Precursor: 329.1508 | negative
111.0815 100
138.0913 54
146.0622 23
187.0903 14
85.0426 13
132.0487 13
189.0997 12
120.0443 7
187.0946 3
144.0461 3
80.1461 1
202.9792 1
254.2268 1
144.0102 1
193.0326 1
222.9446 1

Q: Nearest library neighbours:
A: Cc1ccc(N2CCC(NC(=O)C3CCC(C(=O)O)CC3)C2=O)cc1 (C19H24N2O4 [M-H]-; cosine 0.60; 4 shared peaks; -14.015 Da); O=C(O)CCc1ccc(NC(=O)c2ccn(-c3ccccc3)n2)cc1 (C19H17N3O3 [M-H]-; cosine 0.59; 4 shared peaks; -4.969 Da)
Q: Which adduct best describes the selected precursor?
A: [M-H]-
Q: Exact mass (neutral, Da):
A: 330.1580
Q: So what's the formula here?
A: C18H22N2O4
Q: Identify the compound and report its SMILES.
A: O=C(O)c1cccc(C(=O)N2CCN(C(=O)C3CCCC3)CC2)c1
Q: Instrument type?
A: Bruker timsTOF Pro 2
Q: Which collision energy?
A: 60 eV
Q: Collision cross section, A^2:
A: 191.2
